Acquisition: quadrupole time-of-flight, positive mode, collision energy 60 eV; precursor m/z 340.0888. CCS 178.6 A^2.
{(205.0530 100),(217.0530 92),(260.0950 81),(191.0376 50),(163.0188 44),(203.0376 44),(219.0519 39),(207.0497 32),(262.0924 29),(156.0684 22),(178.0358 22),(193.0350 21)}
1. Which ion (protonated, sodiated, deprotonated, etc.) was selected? [M+H]+
2. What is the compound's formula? C15H18ClN3O2S
3. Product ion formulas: 260.0950 C14H15ClN3+; 217.0530 C12H10ClN2+; 205.0530 C11H10ClN2+
4. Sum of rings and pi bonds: 8
5. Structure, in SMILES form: c12cc(Cl)ccc1c(N1CCC(NS(C)(=O)=O)CC1)ccn2
6. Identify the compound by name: N-[1-(7-chloroquinolin-4-yl)piperidin-4-yl]methanesulfonamide
